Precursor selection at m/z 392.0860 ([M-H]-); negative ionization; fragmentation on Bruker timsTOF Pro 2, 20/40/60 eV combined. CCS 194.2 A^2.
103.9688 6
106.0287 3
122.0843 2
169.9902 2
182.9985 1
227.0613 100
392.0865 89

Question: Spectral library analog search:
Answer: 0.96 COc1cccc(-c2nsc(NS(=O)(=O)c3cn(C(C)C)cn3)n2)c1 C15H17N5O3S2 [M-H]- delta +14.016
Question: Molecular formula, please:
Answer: C16H19N5O3S2
Question: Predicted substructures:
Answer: methoxy, sulfonamide, benzene ring, imidazole
Question: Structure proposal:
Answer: COc1cccc(-c2nsc(NS(=O)(=O)c3cn(CC(C)C)cn3)n2)c1
